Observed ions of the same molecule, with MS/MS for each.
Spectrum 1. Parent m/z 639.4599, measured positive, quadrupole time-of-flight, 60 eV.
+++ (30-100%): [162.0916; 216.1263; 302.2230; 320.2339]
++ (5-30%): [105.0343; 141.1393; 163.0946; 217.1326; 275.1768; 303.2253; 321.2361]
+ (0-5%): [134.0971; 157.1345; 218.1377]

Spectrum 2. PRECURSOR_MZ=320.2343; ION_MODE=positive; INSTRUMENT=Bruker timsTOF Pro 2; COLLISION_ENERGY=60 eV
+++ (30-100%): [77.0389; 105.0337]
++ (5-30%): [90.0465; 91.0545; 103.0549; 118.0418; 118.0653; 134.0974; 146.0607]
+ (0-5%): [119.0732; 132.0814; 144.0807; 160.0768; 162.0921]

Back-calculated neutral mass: 319.2263 from 639.4599 as [2M+H]+, 319.2270 from 320.2343 as [M+H]+.
FORMULA: C18H29N3O2
FRAGMENTS: from the [M+H]+ precursor, 134.0974 C9H12N+; 105.0337 C7H5O+; 103.0549 C8H7+; 91.0545 C7H7+; 77.0389 C6H5+
SMILES: CN(C)Cc1ccc(C(=O)N2CCN(CC(C)(C)O)CC2)cc1
